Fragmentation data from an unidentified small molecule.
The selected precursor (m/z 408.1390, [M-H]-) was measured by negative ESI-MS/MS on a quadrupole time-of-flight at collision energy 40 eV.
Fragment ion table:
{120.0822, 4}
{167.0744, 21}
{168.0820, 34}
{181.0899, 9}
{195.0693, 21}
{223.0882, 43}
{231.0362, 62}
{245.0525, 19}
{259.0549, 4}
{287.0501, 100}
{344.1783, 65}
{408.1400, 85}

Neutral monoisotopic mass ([M-H]-): 408.1390 + 1.0073 = 409.1463 Da
151 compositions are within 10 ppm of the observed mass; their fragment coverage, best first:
C13H25FN7O3PS +0.4 ppm, 100%
C22H23N3O3S +0.6 ppm, 100%
C12H21F2N9O3S +1.6 ppm, 100%
C14H25ClFN7O2S -0.1 ppm, 89%
Coverage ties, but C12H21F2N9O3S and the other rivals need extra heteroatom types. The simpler C22H23N3O3S is right (+0.6 ppm; RDBE 13).
Fragment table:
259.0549 C13H11N2O2S-, loss of C9H11NO
231.0362 C12H9NO2S-, loss of C10H13N2O
120.0822 C8H10N-, loss of C14H12N2O3S
Compound: N-[2-methyl-2-(pyridin-4-yl)propyl]-4-(phenylsulfamoyl)benzamide. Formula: C22H23N3O3S. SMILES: CC(C)(CNC(=O)c1ccc(S(=O)(=O)Nc2ccccc2)cc1)c1ccncc1.
